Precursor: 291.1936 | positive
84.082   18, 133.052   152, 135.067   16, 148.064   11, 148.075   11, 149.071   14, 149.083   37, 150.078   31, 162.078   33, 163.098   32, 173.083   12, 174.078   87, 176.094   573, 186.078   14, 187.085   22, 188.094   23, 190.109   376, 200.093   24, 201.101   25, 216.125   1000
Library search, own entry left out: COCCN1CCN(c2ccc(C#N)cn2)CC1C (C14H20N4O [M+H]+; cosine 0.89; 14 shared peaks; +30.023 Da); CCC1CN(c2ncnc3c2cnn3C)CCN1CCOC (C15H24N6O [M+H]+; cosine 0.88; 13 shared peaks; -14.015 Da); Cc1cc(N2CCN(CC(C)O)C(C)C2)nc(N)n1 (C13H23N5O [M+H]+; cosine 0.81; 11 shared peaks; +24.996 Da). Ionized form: [M+H]+. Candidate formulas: C11H23FN6O2 (-1.1 ppm), C14H22N6O (+2.8 ppm), C11H26N6OS (-8.8 ppm); 13 CHNOPSFCl formulas within 10 ppm. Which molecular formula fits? C14H22N6O. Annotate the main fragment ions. 216.125 C11H14N5+; 190.109 C9H12N5+; 176.094 C8H10N5+; 174.078 C8H8N5+; 162.078 C7H8N5+; 150.078 C6H8N5+; 133.052 C6H5N4+. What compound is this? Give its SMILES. COCCN1CCN(c2ncnc3c2cnn3C)CC1C. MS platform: Bruker timsTOF Pro 2. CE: 40 eV. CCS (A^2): 171.3.
